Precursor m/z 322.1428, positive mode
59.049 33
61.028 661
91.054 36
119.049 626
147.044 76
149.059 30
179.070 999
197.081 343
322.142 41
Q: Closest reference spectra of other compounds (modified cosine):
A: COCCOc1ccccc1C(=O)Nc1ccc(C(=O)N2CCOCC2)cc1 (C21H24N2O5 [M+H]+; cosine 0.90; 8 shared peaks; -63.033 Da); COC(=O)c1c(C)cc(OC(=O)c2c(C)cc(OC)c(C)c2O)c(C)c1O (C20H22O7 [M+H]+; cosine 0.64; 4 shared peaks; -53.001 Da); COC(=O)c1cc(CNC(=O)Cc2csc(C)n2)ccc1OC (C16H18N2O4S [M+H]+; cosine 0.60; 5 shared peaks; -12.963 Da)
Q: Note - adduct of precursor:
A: [M+H]+
Q: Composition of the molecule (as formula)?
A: C20H19NO3
Q: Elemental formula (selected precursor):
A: C20H20NO3+
Q: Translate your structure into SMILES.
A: C(=O)(Nc1cccc2ccccc12)c1ccccc1OCCOC
Q: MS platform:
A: Orbitrap ID-X
Q: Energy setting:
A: 20% (normalized)
